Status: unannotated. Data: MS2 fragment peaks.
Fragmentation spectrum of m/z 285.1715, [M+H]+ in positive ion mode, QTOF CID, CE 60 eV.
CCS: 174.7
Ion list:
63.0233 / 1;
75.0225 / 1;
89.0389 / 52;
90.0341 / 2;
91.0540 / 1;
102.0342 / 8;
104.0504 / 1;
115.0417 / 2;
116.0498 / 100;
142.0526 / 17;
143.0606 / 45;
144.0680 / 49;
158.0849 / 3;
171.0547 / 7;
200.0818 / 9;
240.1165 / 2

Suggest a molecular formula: C16H20N4O. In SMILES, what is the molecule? CNCC1CCN(C(=O)c2ccc(-n3ccnc3)cc2)C1.
